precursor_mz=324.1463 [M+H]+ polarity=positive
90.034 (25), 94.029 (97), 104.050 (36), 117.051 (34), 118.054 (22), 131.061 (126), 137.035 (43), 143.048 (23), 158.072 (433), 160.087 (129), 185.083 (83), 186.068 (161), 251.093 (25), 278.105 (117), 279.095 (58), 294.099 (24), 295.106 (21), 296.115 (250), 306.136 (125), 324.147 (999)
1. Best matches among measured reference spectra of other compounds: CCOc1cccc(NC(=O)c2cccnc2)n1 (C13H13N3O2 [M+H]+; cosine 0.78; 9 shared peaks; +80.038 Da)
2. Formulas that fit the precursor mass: C11H22ClF4N3O (+0.8 ppm), C17H17N5O2 (+2.5 ppm), C12H18ClN9 (+5.1 ppm), C8H20F3N5O5 (-8.1 ppm), C14H27ClNO3P (-8.3 ppm); 35 CHNOPSFCl formulas within 10 ppm
3. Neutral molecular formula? C17H17N5O2
4. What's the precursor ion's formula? C17H18N5O2+
5. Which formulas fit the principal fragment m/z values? 306.136 C17H16N5O+, 296.115 C15H14N5O2+, 186.068 C10H8N3O+, 160.087 C9H10N3+, 158.072 C9H8N3+
6. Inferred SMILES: CCOc1cccc(NC(=O)c2cncc(-c3cnn(C)c3)c2)n1
7. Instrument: Bruker timsTOF Pro 2
8. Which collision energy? 20/40/60 eV combined
9. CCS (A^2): 182.4
